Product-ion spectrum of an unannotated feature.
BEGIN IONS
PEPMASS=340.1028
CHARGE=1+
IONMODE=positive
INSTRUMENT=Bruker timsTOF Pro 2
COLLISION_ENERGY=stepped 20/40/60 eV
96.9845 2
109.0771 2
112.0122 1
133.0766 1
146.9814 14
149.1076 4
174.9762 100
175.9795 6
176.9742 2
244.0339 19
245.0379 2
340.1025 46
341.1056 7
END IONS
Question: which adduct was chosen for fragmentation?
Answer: [M+H]+
Question: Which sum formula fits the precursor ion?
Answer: C16H17ClF2N3O+
Question: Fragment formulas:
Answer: 244.0339 C11H9ClF2NO+, 174.9762 C7H2ClF2O+, 149.1076 C9H13N2+, 146.9814 C6H2ClF2+
Question: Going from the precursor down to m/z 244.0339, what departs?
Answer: C5H8N2
Question: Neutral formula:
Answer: C16H16ClF2N3O
Question: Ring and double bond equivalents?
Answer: 9
Question: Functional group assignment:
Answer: amide, benzene ring, pyrrolidine, pyrazole, aryl fluoride, aryl chloride
Question: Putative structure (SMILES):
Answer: Cc1c(C2CCCN2C(=O)c2ccc(F)c(Cl)c2F)cnn1C
Question: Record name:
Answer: 4-[1-(3-chloro-2,4-difluorobenzoyl)pyrrolidin-2-yl]-1,5-dimethyl-1H-pyrazole
